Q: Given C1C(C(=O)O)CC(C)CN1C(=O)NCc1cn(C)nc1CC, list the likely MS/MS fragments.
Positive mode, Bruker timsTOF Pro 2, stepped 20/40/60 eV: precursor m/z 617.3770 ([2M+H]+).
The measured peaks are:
S, above 30% of base peak	111.0921
M, 5-30%	166.0997,170.0827
W, below 5%	123.0908,142.0876,201.1160
